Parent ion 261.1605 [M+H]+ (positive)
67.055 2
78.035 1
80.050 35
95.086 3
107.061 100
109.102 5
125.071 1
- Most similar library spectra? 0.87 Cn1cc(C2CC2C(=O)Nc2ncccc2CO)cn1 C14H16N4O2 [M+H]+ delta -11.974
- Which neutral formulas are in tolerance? C8H20N8S (+0.2 ppm), C12H21FN2O3 (-1.5 ppm), C15H20N2O2 (+2.9 ppm), C14H25ClO2 (-4.2 ppm); 8 CHNOPSFCl formulas within 10 ppm
- Deduce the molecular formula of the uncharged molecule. C15H20N2O2
- Major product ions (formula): 109.102 C8H13+; 107.061 C6H7N2+; 95.086 C7H11+; 80.050 C5H6N+
- Identify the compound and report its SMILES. O=C(CC1CC2CCC1C2)Nc1ncccc1CO
- Which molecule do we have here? 2-{bicyclo[2.2.1]heptan-2-yl}-N-[3-(hydroxymethyl)pyridin-2-yl]acetamide
- MS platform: Bruker timsTOF Pro 2
- Energy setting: 40 eV
